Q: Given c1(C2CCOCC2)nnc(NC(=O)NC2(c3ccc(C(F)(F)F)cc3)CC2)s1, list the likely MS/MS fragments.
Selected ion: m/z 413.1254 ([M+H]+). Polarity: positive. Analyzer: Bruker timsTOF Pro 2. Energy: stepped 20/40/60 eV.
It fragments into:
75.0026	4
156.0600	4
168.0599	12
186.0705	100
194.0393	4
202.0847	13	C10H11F3N+
212.0498	18
413.1262	70	C18H20F3N4O2S+
